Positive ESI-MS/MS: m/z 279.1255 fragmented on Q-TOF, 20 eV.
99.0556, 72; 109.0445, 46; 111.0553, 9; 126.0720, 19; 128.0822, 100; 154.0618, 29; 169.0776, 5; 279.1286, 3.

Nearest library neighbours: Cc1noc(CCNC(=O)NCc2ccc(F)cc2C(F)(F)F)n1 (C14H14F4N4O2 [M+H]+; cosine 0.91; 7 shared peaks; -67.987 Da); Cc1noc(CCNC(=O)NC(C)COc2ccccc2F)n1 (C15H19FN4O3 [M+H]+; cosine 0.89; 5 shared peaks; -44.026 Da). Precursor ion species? [M+H]+. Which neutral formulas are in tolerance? C13H15FN4O2 (+1.1 ppm), C8H18F4N4S (-2.2 ppm), C16H22S2 (+6.9 ppm), C8H18N6O3S (+7.6 ppm); 21 CHNOPSFCl formulas within 10 ppm. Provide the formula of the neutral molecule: C13H15FN4O2. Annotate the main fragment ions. 128.0822 C5H10N3O+, 109.0445 C7H6F+, 99.0556 C4H7N2O+. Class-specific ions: 109.0445 = fluorobenzyl. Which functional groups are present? urea; benzene ring; aryl fluoride. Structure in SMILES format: Cc1noc(CCNC(=O)NCc2ccccc2F)n1.
